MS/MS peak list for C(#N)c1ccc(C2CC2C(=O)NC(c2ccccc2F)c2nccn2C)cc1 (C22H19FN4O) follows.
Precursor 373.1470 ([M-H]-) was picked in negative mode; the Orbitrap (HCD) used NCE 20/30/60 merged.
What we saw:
41.998 35 CNO-
116.051 100 C8H6N-
167.062 67 C11H7N2-
196.052 40 C11H6N3O-
211.076 46 C12H9N3O-
224.083 58 C13H10N3O-
373.147 56 C22H18FN4O-
